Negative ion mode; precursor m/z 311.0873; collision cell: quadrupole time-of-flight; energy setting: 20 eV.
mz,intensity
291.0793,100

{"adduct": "[M-H]-", "candidate_formulas": "C14H17FN2O3S (+0.6 ppm), C17H13F5 (+2.7 ppm), C19H17ClO2 (+9.2 ppm); 58 CHNOPSFCl formulas within 10 ppm", "formula": "C14H17FN2O3S", "fragments": "291.0793 C14H15N2O3S-", "groups": "amide, sulfonamide, benzene ring, piperidine, aryl fluoride", "smiles": "CC(=O)Nc1cc(S(=O)(=O)N2CCCC3CC32)ccc1F", "name": "N-(5-{2-azabicyclo[4.1.0]heptane-2-sulfonyl}-2-fluorophenyl)acetamide"}
